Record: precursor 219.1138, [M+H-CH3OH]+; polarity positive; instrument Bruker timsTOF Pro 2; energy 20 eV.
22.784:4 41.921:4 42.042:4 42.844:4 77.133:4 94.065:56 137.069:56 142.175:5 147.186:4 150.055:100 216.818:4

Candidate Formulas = C10H19FN2O4 (-0.6 ppm), C11H23O4P (-2.6 ppm), C13H18N2O3 (+4.0 ppm), C7H19N6O2P (+8.1 ppm), C10H22N2O3S (-9.5 ppm); 10 CHNOPSFCl formulas within 10 ppm
Formula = C13H18N2O3
Smiles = COCC1CCN1C(=O)c1onc2c1CCCC2
